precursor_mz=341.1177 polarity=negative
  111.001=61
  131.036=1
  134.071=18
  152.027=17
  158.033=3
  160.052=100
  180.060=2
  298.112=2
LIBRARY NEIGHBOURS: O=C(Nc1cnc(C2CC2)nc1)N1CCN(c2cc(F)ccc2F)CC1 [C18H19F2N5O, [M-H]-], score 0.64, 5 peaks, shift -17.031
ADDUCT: [M-H]-
FORMULA: C18H19ClN4O
FRAGMENTS: 160.052 C8H6N3O-, 134.071 C7H8N3-, 111.001 C6H4Cl-
SMILES: O=C(Nc1ccc(C2CC2)nn1)N1CCCC1c1ccc(Cl)cc1
INSTRUMENT: Bruker timsTOF Pro 2
COLLISION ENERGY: 40 eV
CCS: 192.1
